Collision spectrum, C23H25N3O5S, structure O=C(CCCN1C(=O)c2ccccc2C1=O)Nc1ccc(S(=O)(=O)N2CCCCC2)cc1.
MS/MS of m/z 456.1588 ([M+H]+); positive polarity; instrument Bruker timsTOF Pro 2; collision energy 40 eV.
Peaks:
**tall** 156.0118 [C6H6NO2S+], 160.0398 [C9H6NO2+], 188.0711 [C11H10NO2+], 216.0660 [C12H10NO3+], 307.1085 [C18H15N2O3+]
**medium** 84.0810 [C5H10N+], 92.0499 [C6H6N+], 108.0448, 132.0810 [C9H10N+], 148.0396 [C8H6NO2+], 160.0763 [C10H10NO+], 196.0758
